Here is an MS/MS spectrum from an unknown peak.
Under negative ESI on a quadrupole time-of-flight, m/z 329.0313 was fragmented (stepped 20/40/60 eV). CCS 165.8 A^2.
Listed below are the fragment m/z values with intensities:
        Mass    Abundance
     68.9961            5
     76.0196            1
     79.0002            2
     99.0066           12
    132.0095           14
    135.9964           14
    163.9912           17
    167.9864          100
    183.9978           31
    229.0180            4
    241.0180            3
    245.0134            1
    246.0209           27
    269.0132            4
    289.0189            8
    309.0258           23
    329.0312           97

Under [M-H]-, neutral M equals 329.0313 + 1.0073 = 330.0386 Da.
Taking C14H10ClF3N2O2 from the 104 candidates at 10 ppm (+0.9 ppm error, RDBE 9).
Taking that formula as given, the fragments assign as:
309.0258 C14H8ClF2N2O2-, loss of hydrogen fluoride (FH)
289.0189 C14H7ClFN2O2-, loss of F2H2
269.0132 C14H6ClN2O2-, loss of F3H3
167.9864 C7H3ClNO2-, loss of C7H6F3N
163.9912 C8H3ClNO-, loss of C6H6F3NO
135.9964 C7H3ClN-, loss of C7H6F3NO2
132.0095 C7H2NO2-, loss of C7H7ClF3N
99.0066 C2H2F3O-, loss of C12H7ClN2O
68.9961 CF3-, loss of C13H9ClN2O2
Compound: O=C(Nc1ccc(Cl)cc1OCC(F)(F)F)c1ccncc1; Formula: C14H10ClF3N2O2
